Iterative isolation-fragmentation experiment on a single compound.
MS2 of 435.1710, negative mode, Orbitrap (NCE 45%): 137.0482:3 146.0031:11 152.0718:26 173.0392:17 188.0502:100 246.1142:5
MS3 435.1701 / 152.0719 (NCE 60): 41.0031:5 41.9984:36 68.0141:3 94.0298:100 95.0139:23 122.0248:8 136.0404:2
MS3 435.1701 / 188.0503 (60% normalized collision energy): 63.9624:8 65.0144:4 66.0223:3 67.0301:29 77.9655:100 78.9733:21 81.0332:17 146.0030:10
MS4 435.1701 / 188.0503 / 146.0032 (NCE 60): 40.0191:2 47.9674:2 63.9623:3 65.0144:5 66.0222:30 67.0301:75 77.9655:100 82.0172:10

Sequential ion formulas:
C20H27N4O5S-, minus C12H17N3O3S gives C8H10NO2-
{"adduct": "[M-H]-", "formula": "C20H28N4O5S", "smiles": "COc1cc(NC(=O)C2CCN(S(=O)(=O)c3cn(C(C)C)cn3)CC2)cc(OC)c1", "name": "N-(3,5-DIMETHOXYPHENYL)-1-{[1-(PROPAN-2-YL)-1H-IMIDAZOL-4-YL]SULFONYL}PIPERIDINE-4-CARBOXAMIDE"}
